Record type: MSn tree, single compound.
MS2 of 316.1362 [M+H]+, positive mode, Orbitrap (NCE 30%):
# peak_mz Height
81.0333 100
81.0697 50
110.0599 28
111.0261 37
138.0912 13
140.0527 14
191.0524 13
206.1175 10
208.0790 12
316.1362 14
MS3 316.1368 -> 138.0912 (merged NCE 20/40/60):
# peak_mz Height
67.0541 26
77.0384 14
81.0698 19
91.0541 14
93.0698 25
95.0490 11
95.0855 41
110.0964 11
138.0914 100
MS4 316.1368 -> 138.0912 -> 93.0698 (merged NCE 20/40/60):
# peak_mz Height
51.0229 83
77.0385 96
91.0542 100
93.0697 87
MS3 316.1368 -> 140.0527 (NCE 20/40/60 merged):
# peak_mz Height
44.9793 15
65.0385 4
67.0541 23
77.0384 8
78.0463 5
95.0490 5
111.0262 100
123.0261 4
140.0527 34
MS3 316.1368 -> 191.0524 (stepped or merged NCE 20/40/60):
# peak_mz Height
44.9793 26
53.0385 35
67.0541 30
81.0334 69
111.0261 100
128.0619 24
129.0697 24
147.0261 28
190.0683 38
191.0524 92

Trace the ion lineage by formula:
C18H22NO2S+ -(C10H10OS)-> C8H12NO+ -(CH3NO)-> C7H9+
C18H22NO2S+ -(C11H12O2)-> C7H10NS+
C18H22NO2S+ -(C7H11NO)-> C11H11OS+
{"formula": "C18H21NO2S", "smiles": "c1occc1CN(CCc1cccs1)C(=O)C1CC=CCC1"}
